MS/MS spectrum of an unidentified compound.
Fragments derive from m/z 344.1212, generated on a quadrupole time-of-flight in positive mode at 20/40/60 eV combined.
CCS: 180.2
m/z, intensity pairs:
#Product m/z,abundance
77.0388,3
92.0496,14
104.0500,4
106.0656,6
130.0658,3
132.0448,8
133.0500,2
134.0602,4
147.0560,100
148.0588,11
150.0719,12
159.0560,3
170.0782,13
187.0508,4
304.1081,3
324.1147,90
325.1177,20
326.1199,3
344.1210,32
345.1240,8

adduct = [M+H]+
neutral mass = 343.1132
neutral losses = FH (hydrogen fluoride) to 324.1147
diagnostic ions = 77.0388 = phenyl
formula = C18H15F2N3O2
rdbe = 12
smiles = CC(F)(F)c1cccc(NC(=O)Cn2ncc(=O)c3ccccc32)c1
